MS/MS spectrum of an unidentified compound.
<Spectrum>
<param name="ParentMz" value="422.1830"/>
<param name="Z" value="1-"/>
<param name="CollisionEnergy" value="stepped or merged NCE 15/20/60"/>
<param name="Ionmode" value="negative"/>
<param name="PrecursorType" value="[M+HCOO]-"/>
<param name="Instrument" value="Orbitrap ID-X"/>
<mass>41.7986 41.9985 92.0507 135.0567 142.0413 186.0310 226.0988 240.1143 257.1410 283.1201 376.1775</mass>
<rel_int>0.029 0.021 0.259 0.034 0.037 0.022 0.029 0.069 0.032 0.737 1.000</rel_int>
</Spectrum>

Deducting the [M+HCOO]- adduct from the precursor gives 422.1830 - 44.9982 = 377.1848 Da.
Taking C21H23N5O2 from the 30 candidates at 5 ppm (-1.0 ppm error, RDBE 13).
Proposed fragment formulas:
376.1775 C21H22N5O2-, loss of formic acid from the adduct (CH2O2)
240.1143 C14H14N3O-, loss of C8H10N2O3
142.0413 C8H4N3-, loss of C14H20N2O4
135.0567 C7H7N2O-, loss of C15H17N3O3
92.0507 C6H6N-, loss of C16H18N4O4
Product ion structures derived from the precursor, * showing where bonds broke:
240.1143 *CC1CCN(C(=O)c2ccc3nc[nH]c3c2)CC1
135.0567 *n1nc2c(cc1=O)CCC2
These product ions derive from O=C(c1ccc2nc[nH]c2c1)N1CCC(Cn2nc3c(cc2=O)CCC3)CC1, molecular formula C21H23N5O2.
